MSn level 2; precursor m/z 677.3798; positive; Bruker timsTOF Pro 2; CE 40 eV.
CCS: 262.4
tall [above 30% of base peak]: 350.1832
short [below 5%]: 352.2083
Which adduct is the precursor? [2M+Na]+. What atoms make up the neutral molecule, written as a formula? C19H25N3O2. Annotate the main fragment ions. 350.1832 C19H25N3NaO2+.
